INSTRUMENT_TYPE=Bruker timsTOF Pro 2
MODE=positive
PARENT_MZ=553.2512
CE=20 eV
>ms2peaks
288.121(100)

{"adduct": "[2M+Na]+", "formula": "C14H19NO4", "fragments": "288.121 C14H19NNaO4+", "rdbe": "6"}
